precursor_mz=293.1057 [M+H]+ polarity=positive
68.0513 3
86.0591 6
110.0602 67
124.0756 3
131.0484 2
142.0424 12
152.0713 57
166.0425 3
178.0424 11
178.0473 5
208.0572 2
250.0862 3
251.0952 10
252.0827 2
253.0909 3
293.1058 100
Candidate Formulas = C15H17ClN2O2 (+1.9 ppm), C21H12N2 (-5.6 ppm), C11H21N2O3PS (-9.0 ppm); 42 CHNOPSFCl formulas within 10 ppm
Formula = C15H17ClN2O2
Precursor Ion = C15H18ClN2O2+
Fragments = 251.0952 C13H16ClN2O+, 250.0862 C13H15ClN2O+, 178.0424 C10H9ClN+, 152.0713 C8H10NO2+, 142.0424 C7H9ClN+, 110.0602 C6H8NO+
Groups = amide, benzene ring, aryl chloride
Smiles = Cc1ccc(NC(=O)CCc2c(C)noc2C)c(Cl)c1
Instrument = Bruker timsTOF Pro 2
Collision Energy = 20 eV
Ccs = 169.6
